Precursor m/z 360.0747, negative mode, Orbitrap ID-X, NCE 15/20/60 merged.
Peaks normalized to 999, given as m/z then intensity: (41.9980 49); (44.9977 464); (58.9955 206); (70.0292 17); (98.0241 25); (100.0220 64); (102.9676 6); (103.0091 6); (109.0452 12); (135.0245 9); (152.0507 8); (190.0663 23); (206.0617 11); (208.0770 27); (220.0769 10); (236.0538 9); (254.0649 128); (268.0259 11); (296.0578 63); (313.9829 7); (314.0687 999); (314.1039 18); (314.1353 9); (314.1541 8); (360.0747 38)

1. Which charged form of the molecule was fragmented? [M+HCOO]-
2. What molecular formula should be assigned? C14H18FNO2S2
3. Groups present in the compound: amide; alcohol; thioether; benzene ring; aryl fluoride
4. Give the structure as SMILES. O=C(Cc1ccc(F)cc1)NCC1(O)CSCCSC1
